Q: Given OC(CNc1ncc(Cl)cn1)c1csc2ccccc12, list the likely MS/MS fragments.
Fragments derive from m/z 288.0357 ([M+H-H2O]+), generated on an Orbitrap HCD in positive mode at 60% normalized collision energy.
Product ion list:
115.054 999
116.062 85
130.016 207 C4H5ClN3+
134.018 123 C8H6S+
140.001 130 C5H3ClN3+
147.026 375 C9H7S+
149.042 171 C9H9S+
159.026 437 C10H7S+
160.034 95 C10H8S+
184.021 194
202.032 177
224.040 806
254.048 279
255.056 156
259.009 182
